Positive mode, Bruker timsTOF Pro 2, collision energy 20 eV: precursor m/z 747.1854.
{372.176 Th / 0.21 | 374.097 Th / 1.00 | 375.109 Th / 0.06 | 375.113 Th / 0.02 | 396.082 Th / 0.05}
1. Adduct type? [2M+H]+
2. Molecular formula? C21H15N3O2S
